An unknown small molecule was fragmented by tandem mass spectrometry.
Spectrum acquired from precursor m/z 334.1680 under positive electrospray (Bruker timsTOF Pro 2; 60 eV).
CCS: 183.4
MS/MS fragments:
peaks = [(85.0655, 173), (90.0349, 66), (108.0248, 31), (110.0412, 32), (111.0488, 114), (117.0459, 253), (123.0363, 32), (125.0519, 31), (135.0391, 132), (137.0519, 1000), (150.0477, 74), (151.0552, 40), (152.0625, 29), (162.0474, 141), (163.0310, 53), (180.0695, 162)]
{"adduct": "[M+H]+", "formula": "C16H20FN5O2", "smiles": "CC1CCC(C(=O)Nc2ccc(-c3nnnn3C(C)C)c(F)c2)O1", "name": "N-{3-fluoro-4-[1-(propan-2-yl)-1H-1,2,3,4-tetrazol-5-yl]phenyl}-5-methyloxolane-2-carboxamide"}
